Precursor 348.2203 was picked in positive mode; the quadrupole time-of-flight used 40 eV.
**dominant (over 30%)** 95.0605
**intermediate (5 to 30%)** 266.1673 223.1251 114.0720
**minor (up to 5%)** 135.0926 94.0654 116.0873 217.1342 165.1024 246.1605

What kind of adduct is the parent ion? [M+H]+
Exact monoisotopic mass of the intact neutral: 347.2121
Precursor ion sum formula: C18H27FN5O+
Note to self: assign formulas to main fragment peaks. 266.1673 C14H21FN3O+, 223.1251 C12H16FN2O+, 114.0720 C6H9FN+, 95.0605 C5H7N2+, 94.0654 C6H8N+
Assignment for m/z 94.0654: C6H8N+
Which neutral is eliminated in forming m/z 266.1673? C4H6N2
From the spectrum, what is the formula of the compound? C18H26FN5O
Ring/double-bond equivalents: 8
Which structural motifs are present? amide, tertiary amine, nitrile, pyrrolidine, imidazole
Inferred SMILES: CN(CC1CC(F)CN1Cc1nccn1C)C(=O)C1(C#N)CCCC1
